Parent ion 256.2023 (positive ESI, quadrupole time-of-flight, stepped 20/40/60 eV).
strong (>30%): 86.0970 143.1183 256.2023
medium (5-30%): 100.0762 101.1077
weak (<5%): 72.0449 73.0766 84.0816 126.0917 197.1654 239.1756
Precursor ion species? [M+H]+
Provide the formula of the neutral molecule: C13H25N3O2
Structure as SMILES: CC(=O)N1CCCN(C(=O)C(N)CC(C)C)CC1
